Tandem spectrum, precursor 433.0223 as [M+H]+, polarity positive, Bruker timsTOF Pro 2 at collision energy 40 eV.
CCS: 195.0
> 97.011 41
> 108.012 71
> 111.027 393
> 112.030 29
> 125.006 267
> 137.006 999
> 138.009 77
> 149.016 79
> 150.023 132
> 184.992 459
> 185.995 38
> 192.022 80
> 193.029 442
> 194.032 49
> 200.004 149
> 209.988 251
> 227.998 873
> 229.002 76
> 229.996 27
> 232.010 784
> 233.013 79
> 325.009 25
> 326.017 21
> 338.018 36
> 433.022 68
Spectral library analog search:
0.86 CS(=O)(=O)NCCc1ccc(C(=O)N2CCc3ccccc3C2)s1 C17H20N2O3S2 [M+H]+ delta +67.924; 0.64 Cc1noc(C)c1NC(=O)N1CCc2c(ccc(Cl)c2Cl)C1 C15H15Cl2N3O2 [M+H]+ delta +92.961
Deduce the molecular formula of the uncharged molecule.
C17H18Cl2N2O3S2
Best-matching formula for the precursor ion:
C17H19Cl2N2O3S2+
Assigned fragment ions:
232.010 C8H10NO3S2+, 227.998 C10H8Cl2NO+, 184.992 C9H7Cl2+, 137.006 C7H5OS+, 111.027 C6H7S+
Canonical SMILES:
CS(=O)(=O)NCCc1ccc(C(=O)N2CCc3c(ccc(Cl)c3Cl)C2)s1
